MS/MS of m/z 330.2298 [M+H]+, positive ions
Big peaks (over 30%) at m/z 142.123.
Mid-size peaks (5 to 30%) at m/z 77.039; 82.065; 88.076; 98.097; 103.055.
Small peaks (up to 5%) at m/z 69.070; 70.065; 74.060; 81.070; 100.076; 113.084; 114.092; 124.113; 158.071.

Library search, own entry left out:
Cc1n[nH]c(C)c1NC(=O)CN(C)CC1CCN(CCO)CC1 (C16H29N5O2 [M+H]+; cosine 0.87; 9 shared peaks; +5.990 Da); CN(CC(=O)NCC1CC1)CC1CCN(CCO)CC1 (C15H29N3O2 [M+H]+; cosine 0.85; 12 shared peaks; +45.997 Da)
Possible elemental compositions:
C15H28FN5O2 (-0.5 ppm), C18H27N5O (+2.9 ppm), C18H35NS2 (+4.3 ppm), C17H31NO5 (+7.0 ppm); 10 CHNOPSFCl formulas within 10 ppm
Neutral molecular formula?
C18H27N5O
Key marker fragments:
77.039 = phenyl
What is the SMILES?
CN(Cc1cnn(-c2ccccc2)n1)CC1CCN(CCO)CC1
Molecule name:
2-[4-({methyl[(2-phenyl-2H-1,2,3-triazol-4-yl)methyl]amino}methyl)piperidin-1-yl]ethan-1-ol
Which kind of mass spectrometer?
Bruker timsTOF Pro 2
Collision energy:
60 eV
CCS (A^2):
175.0
